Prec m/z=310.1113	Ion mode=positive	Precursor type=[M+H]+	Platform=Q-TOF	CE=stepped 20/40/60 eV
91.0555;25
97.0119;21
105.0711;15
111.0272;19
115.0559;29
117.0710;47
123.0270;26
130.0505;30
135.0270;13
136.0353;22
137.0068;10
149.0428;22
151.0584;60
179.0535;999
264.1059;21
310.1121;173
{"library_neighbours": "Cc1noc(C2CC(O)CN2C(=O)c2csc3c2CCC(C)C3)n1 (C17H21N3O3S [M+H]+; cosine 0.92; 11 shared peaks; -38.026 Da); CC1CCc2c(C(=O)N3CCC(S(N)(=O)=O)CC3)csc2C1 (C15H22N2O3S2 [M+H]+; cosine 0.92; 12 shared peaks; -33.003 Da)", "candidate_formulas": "C15H19NO4S (+1.8 ppm), C7H19Cl2F2N7 (-2.2 ppm), C19H11N5 (+8.3 ppm), C15H20ClN3S (-8.5 ppm), C12H23NO4S2 (-9.1 ppm); 42 CHNOPSFCl formulas within 10 ppm", "formula": "C15H19NO4S", "precursor_ion": "C15H20NO4S+", "fragments": "179.0535 C10H11OS+; 151.0584 C9H11S+", "smiles": "s1cc(C(=O)N2CCOC(C(=O)O)C2)c2c1CC(C)CC2", "name": "4-(6-methyl-4,5,6,7-tetrahydro-1-benzothiophene-3-carbonyl)morpholine-2-carboxylic acid"}
